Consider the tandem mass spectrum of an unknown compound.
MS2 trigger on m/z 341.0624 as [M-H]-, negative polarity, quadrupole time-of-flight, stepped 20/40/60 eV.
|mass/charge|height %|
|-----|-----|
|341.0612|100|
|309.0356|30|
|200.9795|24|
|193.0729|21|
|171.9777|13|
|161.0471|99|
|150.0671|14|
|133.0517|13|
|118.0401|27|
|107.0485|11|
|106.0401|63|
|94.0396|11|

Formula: C14H13ClF2N4O2
Smiles: COC1CC(c2ncn[nH]2)N(C(=O)c2cc(F)c(F)cc2Cl)C1
